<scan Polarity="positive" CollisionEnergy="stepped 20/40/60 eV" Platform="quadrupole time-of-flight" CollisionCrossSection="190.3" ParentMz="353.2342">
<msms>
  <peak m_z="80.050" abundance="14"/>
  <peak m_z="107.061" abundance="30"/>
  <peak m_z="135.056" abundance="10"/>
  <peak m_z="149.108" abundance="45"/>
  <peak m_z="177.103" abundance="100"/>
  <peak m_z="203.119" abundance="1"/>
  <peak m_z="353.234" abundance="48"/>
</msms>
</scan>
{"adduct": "[M+H]+", "formula": "C21H28N4O", "groups": "amide, aniline nitrogen, benzene ring, pyrrolidine, pyrazole", "name": "5-cyclopropyl-N-[(1-phenylpyrrolidin-3-yl)methyl]-1-propyl-1H-pyrazole-4-carboxamide", "smiles": "CCCn1ncc(C(=O)NCC2CCN(c3ccccc3)C2)c1C1CC1"}
